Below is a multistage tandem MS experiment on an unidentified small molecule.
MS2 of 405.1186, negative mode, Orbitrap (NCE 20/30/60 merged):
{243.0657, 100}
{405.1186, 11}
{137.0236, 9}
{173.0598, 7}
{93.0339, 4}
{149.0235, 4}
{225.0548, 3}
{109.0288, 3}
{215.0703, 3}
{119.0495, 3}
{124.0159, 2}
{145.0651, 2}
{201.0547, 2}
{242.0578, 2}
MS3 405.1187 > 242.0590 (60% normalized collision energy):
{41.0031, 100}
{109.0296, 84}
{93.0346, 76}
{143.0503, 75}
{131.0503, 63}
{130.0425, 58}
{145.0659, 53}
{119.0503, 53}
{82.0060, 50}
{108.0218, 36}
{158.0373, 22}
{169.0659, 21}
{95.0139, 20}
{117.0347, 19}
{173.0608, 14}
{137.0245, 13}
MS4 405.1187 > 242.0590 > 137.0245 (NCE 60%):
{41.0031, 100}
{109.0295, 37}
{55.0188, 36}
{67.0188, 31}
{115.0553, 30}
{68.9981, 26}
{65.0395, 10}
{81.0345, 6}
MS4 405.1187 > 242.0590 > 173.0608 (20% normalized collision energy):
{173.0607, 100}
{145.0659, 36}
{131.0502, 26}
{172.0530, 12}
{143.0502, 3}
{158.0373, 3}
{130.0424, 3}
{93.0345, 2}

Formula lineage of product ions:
C20H21O9- -(C6H11O5)-> C14H10O4- -(C7H5O)-> C7H5O3-
Q: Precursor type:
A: [M-H]-
Q: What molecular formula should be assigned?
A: C20H22O9
Q: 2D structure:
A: OCC1OC(Oc2c(O)cc(O)cc2C=Cc2ccc(O)cc2)C(O)C(O)C1O
